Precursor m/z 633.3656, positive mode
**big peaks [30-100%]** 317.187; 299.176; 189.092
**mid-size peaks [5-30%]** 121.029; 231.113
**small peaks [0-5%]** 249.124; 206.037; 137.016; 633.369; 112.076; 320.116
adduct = [2M+H]+
neutral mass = 316.1787
formula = C18H24N2O3
groups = amide, lactam, benzene ring
smiles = O=C1CCCC(CNC(=O)c2cccc(OC3CCCC3)c2)N1
instrument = Bruker timsTOF Pro 2
collision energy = 20/40/60 eV combined
ccs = 249.3
